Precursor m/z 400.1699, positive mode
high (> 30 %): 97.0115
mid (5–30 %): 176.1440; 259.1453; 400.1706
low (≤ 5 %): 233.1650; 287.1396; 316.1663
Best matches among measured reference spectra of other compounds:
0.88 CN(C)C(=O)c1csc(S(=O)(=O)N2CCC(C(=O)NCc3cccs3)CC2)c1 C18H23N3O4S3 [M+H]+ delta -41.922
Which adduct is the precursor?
[M+H]+
Molecular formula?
C21H25N3O3S
Elemental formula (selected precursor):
C21H26N3O3S+
Molecular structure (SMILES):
N1(C(=O)CNC(=O)C(=O)NCc2cccs2)CCC(Cc2ccccc2)CC1
Name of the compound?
N'-[2-(4-benzylpiperidin-1-yl)-2-oxoethyl]-N-[(thiophen-2-yl)methyl]ethanediamide
MS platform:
Bruker timsTOF Pro 2
Collision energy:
20 eV
Collision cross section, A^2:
209.9
